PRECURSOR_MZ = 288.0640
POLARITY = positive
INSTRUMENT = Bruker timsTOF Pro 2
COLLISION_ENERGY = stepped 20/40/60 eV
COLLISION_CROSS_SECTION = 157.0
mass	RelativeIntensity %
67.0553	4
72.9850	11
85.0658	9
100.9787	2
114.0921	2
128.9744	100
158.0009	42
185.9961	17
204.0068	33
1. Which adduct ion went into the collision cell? [M+H]+
2. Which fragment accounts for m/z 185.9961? C7H5ClNO3+
3. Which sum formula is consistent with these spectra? C12H14ClNO5
4. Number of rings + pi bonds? 6
5. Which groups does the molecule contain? carboxylic acid; amide; furan; aryl chloride
6. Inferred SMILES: O=C(O)CN(C(=O)c1ccc(Cl)o1)C1CCOCC1
7. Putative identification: 2-[1-(5-chlorofuran-2-yl)-N-(oxan-4-yl)formamido]acetic acid
